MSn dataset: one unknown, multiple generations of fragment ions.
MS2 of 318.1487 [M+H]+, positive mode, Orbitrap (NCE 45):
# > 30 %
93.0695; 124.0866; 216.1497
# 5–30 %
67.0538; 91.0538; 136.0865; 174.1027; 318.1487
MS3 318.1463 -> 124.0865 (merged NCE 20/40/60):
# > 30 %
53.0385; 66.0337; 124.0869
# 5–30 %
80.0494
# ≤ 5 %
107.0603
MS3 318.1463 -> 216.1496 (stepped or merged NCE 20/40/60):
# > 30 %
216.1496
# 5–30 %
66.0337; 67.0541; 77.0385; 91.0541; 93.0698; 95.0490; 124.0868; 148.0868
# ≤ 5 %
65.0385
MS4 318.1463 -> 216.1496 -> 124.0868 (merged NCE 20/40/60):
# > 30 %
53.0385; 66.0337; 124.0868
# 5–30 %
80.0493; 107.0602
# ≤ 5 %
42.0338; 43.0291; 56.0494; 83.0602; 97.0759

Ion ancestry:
C16H21ClN5+ -(C10H11ClN2)-> C6H10N3+
C16H21ClN5+ -(C3H3ClN2)-> C13H18N3+ -(C7H8)-> C6H10N3+
formula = C16H20ClN5
smiles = Cc1ncnc(N2C3CCC2CC(n2cc(Cl)cn2)C3)c1C
